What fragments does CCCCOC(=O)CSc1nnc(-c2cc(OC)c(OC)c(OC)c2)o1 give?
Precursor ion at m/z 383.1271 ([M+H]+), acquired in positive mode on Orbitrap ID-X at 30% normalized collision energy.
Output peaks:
57.070 = 10 C4H9+
62.990 = 8 CH3OS+
193.073 = 100
194.081 = 14
195.065 = 95
210.022 = 8
220.060 = 10 C11H10NO4+
223.030 = 6
225.045 = 69
235.071 = 3 C11H11N2O4+
237.087 = 5 C11H13N2O4+
238.053 = 8
249.087 = 35
250.040 = 3 C11H10N2O3S+
254.048 = 10
266.035 = 5 C11H10N2O4S+
281.059 = 69 C12H13N2O4S+
309.054 = 68 C13H13N2O5S+
327.064 = 40 C13H15N2O6S+
383.127 = 9 C17H23N2O6S+
